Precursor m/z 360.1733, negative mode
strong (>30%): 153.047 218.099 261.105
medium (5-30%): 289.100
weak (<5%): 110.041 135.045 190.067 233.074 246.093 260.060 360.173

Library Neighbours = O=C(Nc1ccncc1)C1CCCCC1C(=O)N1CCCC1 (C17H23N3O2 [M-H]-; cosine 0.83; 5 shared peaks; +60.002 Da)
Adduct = [M-H]-
Neutral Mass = 361.1802
Formula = C19H24FN3O3
Fragments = 261.105 C14H14FN2O2-, 218.099 C13H13FNO-, 153.047 C7H6FN2O-
Smiles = NC(=O)c1cc(NC(=O)C2CCCCC2C(=O)N2CCCC2)ccc1F
Name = 2-fluoro-5-[2-(pyrrolidine-1-carbonyl)cyclohexaneamido]benzamide
Instrument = Bruker timsTOF Pro 2
Collision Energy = 40 eV
Ccs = 186.3
